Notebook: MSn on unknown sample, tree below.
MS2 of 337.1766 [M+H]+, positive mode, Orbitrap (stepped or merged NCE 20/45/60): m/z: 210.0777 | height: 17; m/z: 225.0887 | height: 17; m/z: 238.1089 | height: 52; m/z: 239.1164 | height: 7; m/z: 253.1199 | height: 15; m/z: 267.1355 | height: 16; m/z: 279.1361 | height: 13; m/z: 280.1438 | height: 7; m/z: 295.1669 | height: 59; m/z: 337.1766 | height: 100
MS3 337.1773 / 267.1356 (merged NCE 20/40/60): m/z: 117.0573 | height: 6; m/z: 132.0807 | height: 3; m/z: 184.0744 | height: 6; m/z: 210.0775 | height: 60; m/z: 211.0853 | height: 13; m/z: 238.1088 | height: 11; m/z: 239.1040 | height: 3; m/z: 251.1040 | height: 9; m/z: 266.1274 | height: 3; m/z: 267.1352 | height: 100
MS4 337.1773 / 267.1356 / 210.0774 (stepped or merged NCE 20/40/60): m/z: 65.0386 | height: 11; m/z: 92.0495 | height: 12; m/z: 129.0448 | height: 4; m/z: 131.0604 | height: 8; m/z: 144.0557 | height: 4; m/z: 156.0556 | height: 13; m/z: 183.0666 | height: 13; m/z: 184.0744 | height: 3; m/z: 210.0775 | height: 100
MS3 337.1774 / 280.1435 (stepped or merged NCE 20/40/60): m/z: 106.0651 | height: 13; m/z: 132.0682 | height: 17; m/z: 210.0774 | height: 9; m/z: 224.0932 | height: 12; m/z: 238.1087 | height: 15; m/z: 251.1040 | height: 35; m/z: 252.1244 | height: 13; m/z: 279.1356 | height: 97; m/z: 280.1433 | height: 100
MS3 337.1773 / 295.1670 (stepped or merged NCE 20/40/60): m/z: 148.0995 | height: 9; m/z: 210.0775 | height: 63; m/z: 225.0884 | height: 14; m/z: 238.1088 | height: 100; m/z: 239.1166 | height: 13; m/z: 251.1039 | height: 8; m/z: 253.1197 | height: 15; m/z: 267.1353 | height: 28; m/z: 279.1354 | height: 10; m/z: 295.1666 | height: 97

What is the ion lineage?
C18H21N6O+, minus C4H6O gives C14H15N6+, minus C3H7N gives C11H8N5+
C18H21N6O+, minus C2H2O gives C16H19N6+
{"formula": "C18H20N6O", "smiles": "CCn1cnc2c(Nc3ccc(N(C(C)=O)C4CC4)cc3)ncnc21"}
